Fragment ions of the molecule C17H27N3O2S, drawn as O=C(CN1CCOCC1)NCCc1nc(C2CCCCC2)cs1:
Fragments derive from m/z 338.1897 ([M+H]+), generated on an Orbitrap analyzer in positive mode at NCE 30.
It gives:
strong (>30%): 100.075 173.060 194.100
medium (5-30%): 145.097 165.066 338.190
weak (<5%): 161.096 164.107 211.127 223.126
